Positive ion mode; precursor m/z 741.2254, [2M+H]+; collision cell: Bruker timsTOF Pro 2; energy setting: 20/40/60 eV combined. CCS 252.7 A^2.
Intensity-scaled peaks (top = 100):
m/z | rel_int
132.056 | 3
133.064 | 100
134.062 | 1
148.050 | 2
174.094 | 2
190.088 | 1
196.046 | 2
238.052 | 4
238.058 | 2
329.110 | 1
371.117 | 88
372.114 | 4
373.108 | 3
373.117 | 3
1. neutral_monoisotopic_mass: 370.1100
2. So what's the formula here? C18H18N4O3S
3. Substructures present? amide; aniline nitrogen; sulfonamide; benzene ring; pyrazole
4. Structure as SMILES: CC(=O)N1c2ccc(S(=O)(=O)Nc3cccc4cn[nH]c34)cc2CC1C
